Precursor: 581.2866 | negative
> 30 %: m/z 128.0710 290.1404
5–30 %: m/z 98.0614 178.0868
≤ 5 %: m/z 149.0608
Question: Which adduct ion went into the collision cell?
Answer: [2M-H]-
Question: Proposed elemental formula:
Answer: C16H21NO4
Question: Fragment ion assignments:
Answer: 290.1404 C16H20NO4-; 178.0868 C10H12NO2-; 149.0608 C9H9O2-; 128.0710 C6H10NO2-; 98.0614 C5H8NO-
Question: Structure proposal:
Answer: C(=O)(NCC(Cc1ccccc1)C(=O)O)C1CCCOC1
Question: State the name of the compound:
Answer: 2-benzyl-3-[(oxan-3-yl)formamido]propanoic acid
Question: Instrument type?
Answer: Bruker timsTOF Pro 2
Question: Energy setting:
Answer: 60 eV
Question: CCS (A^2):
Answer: 241.6
